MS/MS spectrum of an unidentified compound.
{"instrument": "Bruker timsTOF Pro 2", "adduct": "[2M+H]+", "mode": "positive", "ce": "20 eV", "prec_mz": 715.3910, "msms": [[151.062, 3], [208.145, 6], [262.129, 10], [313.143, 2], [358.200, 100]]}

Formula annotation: C17H23N7O2. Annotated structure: C1(c2cnn(C)c2C)C(C(=O)Nc2nncn2C2CC2)CC(=O)N1CC.
